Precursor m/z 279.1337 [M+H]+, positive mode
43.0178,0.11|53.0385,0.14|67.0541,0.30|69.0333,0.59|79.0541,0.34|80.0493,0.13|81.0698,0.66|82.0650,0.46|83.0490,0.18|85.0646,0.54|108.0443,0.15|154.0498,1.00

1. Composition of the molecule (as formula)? C14H18N2O4
2. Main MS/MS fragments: 154.0498 C7H8NO3+; 81.0698 C6H9+; 69.0333 C4H5O+
3. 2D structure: O=C(O)CC1CCN(C(=O)c2cc(C3CC3)on2)CC1
4. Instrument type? Orbitrap ID-X
5. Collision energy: NCE 60
